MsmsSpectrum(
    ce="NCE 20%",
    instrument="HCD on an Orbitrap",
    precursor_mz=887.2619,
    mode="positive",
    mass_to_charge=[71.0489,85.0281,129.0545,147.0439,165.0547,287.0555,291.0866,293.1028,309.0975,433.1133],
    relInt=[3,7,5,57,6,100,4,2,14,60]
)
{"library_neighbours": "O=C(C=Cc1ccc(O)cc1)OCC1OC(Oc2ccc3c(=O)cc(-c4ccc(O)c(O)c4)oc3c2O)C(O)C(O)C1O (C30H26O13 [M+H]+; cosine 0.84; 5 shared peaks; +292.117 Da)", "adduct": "[M+H]+", "neutral_mass": "886.2532", "formula": "C42H46O21", "np_class": "Shikimates and Phenylpropanoids > Flavonoids", "smiles": "c12cc(OC3OC(C)C(O)C(O)C3O)cc(O)c1c(=O)c(OC1OC(COC3OC(C)C(O)C(O)C3O)C(OC(=O)C=Cc3ccc(O)cc3)C(O)C1O)c(-c1ccc(O)cc1)o2", "reported_from": "Eustoma exaltatum"}
